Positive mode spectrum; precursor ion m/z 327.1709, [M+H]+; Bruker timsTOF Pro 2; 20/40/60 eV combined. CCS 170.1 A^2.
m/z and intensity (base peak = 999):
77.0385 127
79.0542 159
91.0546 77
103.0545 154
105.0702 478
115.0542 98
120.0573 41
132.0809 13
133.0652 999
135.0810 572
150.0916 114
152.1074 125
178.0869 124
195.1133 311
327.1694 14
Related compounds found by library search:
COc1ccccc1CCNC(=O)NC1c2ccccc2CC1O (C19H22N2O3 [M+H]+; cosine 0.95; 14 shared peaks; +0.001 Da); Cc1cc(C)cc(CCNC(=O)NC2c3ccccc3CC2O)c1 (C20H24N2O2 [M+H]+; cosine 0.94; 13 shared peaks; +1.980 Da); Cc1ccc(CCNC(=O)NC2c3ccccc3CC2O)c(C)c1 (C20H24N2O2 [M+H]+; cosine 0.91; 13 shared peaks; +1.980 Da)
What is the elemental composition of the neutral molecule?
C19H22N2O3
Annotated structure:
c1cccc2c1CC(O)C2NC(=O)NCCc1cccc(OC)c1
